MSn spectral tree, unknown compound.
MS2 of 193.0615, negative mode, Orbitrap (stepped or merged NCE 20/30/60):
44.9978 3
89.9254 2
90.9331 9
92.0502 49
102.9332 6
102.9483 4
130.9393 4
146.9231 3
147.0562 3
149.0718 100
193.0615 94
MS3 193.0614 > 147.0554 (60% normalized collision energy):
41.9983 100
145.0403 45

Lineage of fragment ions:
C9H9N2O3- -(CH2O2)-> C8H7N2O-
Question: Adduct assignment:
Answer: [M-H]-
Question: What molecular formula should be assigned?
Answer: C9H10N2O3
Question: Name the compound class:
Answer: Benzenoids > Benzene and substituted derivatives > Benzoic acids and derivatives
Question: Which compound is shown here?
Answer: 4-Aminohippuric acid
Question: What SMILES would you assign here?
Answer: Nc1ccc(C(=O)NCC(=O)O)cc1
